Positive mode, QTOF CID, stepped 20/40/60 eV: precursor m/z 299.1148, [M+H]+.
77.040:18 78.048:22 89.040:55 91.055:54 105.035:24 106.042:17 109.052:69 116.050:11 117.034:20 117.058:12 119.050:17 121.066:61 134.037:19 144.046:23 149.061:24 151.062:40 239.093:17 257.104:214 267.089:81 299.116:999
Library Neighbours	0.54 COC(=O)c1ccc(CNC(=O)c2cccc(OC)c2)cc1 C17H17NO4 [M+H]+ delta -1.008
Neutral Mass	298.1066
Formula	C15H14N4O3
Smiles	COC(=O)c1ccc(C)c(Oc2cc(C)nc3ncnn23)c1
